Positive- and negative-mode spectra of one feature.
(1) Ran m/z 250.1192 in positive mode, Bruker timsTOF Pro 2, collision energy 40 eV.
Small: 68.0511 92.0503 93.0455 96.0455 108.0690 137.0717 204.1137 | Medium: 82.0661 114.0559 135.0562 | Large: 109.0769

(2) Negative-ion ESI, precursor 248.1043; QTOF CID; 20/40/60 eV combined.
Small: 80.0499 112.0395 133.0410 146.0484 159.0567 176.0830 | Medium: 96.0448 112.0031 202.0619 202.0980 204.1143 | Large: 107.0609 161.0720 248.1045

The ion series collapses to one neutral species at 249.1119 from 250.1192 as [M+H]+, 249.1116 from 248.1043 as [M-H]-.
formula	C12H15N3O3
fragments	from the [M+H]+ precursor, 135.0562 C7H7N2O+; 114.0559 C5H8NO2+; 109.0769 C6H9N2+; 92.0503 C6H6N+; 82.0661 C5H8N+
smiles	Cc1cncc(NC(=O)C2CCC(C(=O)O)N2)c1
